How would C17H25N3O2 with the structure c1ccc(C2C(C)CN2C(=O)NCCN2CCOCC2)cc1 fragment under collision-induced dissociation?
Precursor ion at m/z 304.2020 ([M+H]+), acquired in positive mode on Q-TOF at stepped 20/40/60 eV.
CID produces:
peakList = [(70.066, 0.04, "C4H8N+"), (84.081, 0.02, "C5H10N+"), (91.055, 0.12, "C7H7+"), (99.056, 0.20, "C4H7N2O+"), (113.072, 0.03, "C5H9N2O+"), (114.092, 0.24, "C6H12NO+"), (131.086, 0.05, "C10H11+"), (157.098, 1.00, "C7H13N2O2+"), (186.124, 0.18, "C8H16N3O2+"), (217.134, 0.03, "C13H17N2O+"), (304.202, 0.13, "C17H26N3O2+")]
Ion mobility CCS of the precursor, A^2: 175.2
